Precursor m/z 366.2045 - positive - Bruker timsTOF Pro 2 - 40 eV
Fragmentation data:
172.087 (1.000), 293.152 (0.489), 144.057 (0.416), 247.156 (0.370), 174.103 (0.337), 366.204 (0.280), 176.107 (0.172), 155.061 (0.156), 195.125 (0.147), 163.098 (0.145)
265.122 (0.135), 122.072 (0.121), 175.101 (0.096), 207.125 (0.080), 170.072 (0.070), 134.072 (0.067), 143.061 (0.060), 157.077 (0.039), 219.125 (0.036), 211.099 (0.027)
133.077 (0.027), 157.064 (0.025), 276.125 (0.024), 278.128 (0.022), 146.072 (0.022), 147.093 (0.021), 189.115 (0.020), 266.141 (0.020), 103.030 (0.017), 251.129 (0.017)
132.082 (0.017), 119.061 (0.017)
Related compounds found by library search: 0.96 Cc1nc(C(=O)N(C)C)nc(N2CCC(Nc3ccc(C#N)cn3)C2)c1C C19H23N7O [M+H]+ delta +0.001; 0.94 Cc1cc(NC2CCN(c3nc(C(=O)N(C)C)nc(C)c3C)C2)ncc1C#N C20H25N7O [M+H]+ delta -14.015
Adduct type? [M+H]+
Formula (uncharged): C19H23N7O
Precursor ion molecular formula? C19H24N7O+
Give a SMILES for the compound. Cc1nc(C(=O)N(C)C)nc(N2CCC(Nc3cccc(C#N)n3)C2)c1C
Known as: 4-[(3R)-3-[(6-cyanopyridin-2-yl)amino]pyrrolidin-1-yl]-N,N,5,6-tetramethylpyrimidine-2-carboxamide
